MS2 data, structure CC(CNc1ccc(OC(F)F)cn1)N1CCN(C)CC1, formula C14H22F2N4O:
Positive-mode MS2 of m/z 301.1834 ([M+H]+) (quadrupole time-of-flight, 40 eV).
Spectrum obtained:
#	MZ	rel. int.	assignment
1	201.0838	100	C9H11F2N2O+
2	160.0446	25	C6H6F2N2O+
3	151.0869	15	C8H11N2O+
4	141.1390	9	C8H17N2+
5	98.0963	6	C6H12N+
6	101.1074	4	C5H13N2+
7	110.0476	4	C5H6N2O+
8	173.0525	4	C7H7F2N2O+
9	70.0648	3	C4H8N+
10	134.0840	3	C8H10N2+
